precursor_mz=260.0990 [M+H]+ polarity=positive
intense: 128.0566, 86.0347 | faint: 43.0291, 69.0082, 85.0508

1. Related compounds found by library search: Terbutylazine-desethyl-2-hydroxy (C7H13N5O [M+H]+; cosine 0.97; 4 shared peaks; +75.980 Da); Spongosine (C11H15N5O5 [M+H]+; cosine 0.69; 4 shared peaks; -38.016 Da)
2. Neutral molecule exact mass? 259.0917
3. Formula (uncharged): C8H13N5O5
4. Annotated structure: Nc1nc(N)n(C2OC(CO)C(O)C2O)c(=O)n1
5. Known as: 6-Amino-5-azacytidine
6. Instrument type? Orbitrap ID-X
7. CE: stepped or merged NCE 15/20/60
